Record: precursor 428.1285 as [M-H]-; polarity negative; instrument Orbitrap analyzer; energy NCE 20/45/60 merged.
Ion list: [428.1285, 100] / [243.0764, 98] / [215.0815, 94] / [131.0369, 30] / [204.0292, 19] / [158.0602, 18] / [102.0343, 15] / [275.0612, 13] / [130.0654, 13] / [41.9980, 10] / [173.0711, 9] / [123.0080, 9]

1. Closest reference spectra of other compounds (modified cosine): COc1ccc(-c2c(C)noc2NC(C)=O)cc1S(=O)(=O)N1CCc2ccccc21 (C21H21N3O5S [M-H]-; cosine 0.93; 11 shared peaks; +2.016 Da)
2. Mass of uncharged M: 429.1358
3. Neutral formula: C21H23N3O5S
4. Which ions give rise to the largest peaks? 243.0764 C13H11N2O3-, 215.0815 C12H11N2O2-, 102.0343 C7H4N-
5. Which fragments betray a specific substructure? 41.9980 = cyanate
6. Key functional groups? amide; methoxy; aniline nitrogen; sulfonamide; benzene ring
7. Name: N-(4-{4-METHOXY-3-[METHYL(4-METHYLPHENYL)SULFAMOYL]PHENYL}-3-METHYL-1,2-OXAZOL-5-YL)ACETAMIDE
8. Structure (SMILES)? COc1ccc(-c2c(C)noc2NC(C)=O)cc1S(=O)(=O)N(C)c1ccc(C)cc1
